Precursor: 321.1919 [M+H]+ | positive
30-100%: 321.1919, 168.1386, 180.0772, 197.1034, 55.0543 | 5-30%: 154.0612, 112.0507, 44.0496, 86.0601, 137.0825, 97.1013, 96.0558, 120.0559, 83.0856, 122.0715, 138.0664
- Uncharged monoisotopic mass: 320.1848
- Candidate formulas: C14H26F2N4S (0.0 ppm), C16H24N4O3 (-0.7 ppm), C9H24N10OS (-2.8 ppm), C11H24F4N4O2 (+3.4 ppm), C13H25FN4O4 (-4.2 ppm); 11 CHNOPSFCl formulas within 5 ppm
- Assigned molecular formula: C16H24N4O3
- Precursor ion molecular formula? C16H25N4O3+
- Anyone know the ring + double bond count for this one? 7
- Which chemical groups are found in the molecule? ester; amide; methoxy; pyrimidine
- Structure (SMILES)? COC(=O)c1nccc(NCCNC(=O)CC2CCCCC2)n1
- MS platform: Orbitrap ID-X
- Energy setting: merged NCE 20/30/45/60
